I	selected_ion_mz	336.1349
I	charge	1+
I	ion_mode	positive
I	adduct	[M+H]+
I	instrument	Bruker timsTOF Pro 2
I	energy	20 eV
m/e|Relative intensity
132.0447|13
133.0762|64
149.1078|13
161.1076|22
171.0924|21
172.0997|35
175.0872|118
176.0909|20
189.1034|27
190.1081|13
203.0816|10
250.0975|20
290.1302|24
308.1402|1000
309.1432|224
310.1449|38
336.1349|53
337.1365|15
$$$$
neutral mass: 335.1270
precursor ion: C19H18N3O3+
fragments: 308.1402 C18H18N3O2+, 175.0872 C10H11N2O+, 133.0762 C8H9N2+
neutral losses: CO (carbon monoxide) to 308.1402
formula: C19H17N3O3
rdbe: 13
groups: amide; lactam; nitrile; benzene ring
smiles: CC1(C)C(=O)Nc2ccccc2N1C(=O)COc1ccccc1C#N
